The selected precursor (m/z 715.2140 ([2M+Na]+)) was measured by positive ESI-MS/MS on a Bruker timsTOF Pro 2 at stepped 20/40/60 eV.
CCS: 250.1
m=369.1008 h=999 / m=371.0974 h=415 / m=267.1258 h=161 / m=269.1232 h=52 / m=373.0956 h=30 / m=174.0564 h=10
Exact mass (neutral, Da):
346.1118
Molecular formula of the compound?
C15H23ClN2O3S
Which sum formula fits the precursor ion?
C30H46Cl2N4NaO6S2+
Major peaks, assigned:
369.1008 C15H23ClN2NaO3S+, 267.1258 C14H20ClN2O+
Give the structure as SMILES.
O=S(C)(=O)CC(C)N(C)C(=O)NCCCc1ccc(Cl)cc1
Identity:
1-[3-(4-chlorophenyl)propyl]-3-(1-methanesulfonylpropan-2-yl)-3-methylurea
